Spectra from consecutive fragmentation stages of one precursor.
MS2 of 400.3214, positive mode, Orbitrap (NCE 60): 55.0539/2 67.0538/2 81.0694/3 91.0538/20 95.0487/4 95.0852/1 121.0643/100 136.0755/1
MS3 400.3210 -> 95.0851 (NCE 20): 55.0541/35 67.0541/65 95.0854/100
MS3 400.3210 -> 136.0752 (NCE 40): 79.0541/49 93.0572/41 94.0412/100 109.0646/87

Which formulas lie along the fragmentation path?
C26H42NO2+ -(C19H31NO2)-> C7H11+
C26H42NO2+ -(C18H32O)-> C8H10NO+
Which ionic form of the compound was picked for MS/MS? [M+H]+
Give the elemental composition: C26H41NO2
Tentative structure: CCCCCC=CCC=CCCCCCCCC(=O)NCc1cccc(OC)c1
Any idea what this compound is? (9Z,12Z)-N-(3-Methoxybenzyl)Octadeca-9,12-Dienamide
Biological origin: Lepidium meyenii
